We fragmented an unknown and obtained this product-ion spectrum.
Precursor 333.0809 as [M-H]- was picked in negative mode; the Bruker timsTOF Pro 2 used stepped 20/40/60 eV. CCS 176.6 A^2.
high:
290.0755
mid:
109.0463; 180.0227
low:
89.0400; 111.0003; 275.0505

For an [M-H]- ion, the uncharged species has mass 333.0809 + 1.0073 = 334.0882 Da.
Formula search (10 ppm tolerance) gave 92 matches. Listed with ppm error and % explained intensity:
C17H16ClFN2O2 -0.8 ppm, 100%
C15H12F2N4O3 +1.3 ppm, 100%
C12H13F3N4O4 -2.1 ppm, 100%
Fragment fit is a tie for C17H16ClFN2O2 and C15H12F2N4O3. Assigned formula C17H16ClFN2O2 (-0.8 ppm, RDBE 10).
Major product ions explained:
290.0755 C16H14ClFNO-, loss of isocyanic acid (CHNO)
180.0227 C9H7ClNO-, loss of C8H8FNO
109.0463 C7H6F-, loss of C10H9ClN2O2
89.0400 C7H5-, loss of C10H10ClFN2O2
Observed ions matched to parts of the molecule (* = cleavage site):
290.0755 *C(C)(NC(=O)c1cc(F)ccc1C)c1cccc(Cl)c1
180.0227 *C(C)(C(N)=O)c1cccc(Cl)c1
109.0463 *c1cc(F)ccc1C
89.0400 *c1ccc(C)c(*)c1
Record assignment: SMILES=Cc1ccc(F)cc1C(=O)NC(C)(C(N)=O)c1cccc(Cl)c1; formula=C17H16ClFN2O2
